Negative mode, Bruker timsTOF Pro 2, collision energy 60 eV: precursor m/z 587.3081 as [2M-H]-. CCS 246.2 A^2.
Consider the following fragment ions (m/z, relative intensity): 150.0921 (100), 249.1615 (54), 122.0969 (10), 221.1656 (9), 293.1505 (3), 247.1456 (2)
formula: C15H22N2O4
smiles: CC(C)Cc1cc(C(=O)NC(C(=O)O)C(C)C)cc(O)n1
